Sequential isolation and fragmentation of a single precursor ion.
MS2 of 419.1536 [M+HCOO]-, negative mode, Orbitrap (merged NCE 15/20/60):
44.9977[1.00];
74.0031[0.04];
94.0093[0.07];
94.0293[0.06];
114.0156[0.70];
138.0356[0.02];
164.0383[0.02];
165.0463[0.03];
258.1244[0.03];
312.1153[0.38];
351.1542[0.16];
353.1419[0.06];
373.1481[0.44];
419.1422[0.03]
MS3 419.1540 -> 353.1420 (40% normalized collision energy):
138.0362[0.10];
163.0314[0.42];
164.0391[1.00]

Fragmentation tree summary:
C20H21F2N4O4- -(CH3FO2)-> C19H18FN4O2-
{"formula": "C19H20F2N4O2", "smiles": "CC(NC(=O)N1CC2CC(C1)c1cccc(=O)n1C2)c1c(F)cncc1F"}
